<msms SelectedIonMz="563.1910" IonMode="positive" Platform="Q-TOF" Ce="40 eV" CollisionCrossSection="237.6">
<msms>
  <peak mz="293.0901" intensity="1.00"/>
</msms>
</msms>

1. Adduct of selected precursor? [2M+Na]+
2. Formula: C15H14N2O3
3. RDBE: 10
